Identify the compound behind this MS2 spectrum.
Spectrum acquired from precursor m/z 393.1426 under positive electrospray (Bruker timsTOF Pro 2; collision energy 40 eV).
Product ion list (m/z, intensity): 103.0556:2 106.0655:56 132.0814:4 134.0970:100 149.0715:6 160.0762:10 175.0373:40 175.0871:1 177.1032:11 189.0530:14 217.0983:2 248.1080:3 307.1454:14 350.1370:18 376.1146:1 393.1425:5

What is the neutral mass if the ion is [M+H]+? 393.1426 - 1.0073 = 392.1353 Da.
Elemental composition C20H19F3N2O3 (+1.4 ppm, RDBE 11), picked from 148 formulas within 10 ppm.
Fragments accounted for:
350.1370 C19H19F3NO2+, loss of isocyanic acid (CHNO)
189.0530 C9H8F3O+, loss of C11H12N2O2
175.0373 C8H6F3O+, loss of C12H14N2O2
134.0970 C9H12N+, loss of C11H8F3NO3
106.0655 C7H8N+, loss of C13H12F3NO3
Correct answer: NC(=O)c1cccc2c1CCCN2C(=O)CCc1ccc(OC(F)(F)F)cc1 with formula C20H19F3N2O3
